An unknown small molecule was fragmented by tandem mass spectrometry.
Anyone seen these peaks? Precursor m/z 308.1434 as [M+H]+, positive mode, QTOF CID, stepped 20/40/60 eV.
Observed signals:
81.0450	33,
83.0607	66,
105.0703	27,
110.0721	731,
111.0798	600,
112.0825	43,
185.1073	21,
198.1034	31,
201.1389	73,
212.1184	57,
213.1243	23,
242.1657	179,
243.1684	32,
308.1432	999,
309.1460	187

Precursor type [M+H]+; M(neutral) = 308.1434 - 1.0073 = 307.1361 Da.
Mass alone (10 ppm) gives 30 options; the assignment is C15H21N3O2S, error +2.2 ppm, RDBE 7.
Formulas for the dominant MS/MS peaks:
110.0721 C5H8N3+, loss of C10H14O2S
83.0607 C4H7N2+, loss of C11H15NO2S
81.0450 C4H5N2+, loss of C11H17NO2S
For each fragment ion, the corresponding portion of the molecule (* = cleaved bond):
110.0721 *Nc1cc(C)n(C)n1
Conclusion: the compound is Cc1cc(NS(=O)(=O)c2ccc(CC)c(CC)c2)nn1C, formula C15H21N3O2S.
